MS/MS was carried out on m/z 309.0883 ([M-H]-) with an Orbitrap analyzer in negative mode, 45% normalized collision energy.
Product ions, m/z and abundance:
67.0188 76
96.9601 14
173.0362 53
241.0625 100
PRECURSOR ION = C17H13N2O4-
FRAGMENTS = 241.0625 C13H9N2O3-, 173.0362 C9H5N2O2-, 67.0188 C4H3O-
FORMULA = C17H14N2O4
SMILES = Cc1ccc(NC(=O)c2ccco2)cc1NC(=O)c1ccco1
